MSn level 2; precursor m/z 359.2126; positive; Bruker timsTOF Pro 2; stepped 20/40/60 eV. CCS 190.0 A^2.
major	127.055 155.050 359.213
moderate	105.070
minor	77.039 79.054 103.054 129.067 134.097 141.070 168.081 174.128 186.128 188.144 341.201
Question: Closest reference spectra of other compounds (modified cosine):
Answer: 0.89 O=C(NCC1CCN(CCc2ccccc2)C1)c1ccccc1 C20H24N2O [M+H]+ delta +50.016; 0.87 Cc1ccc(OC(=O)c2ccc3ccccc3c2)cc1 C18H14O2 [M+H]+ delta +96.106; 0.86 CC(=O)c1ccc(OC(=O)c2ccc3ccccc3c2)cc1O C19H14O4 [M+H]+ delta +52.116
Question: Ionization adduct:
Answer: [M+H]+
Question: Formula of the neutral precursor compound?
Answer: C24H26N2O
Question: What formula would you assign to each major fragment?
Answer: 188.144 C13H18N+; 155.050 C11H7O+; 141.070 C11H9+; 127.055 C10H7+; 105.070 C8H9+
Question: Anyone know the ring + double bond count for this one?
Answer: 13
Question: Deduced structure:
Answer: O=C(NCC1CCN(CCc2ccccc2)C1)c1ccc2ccccc2c1
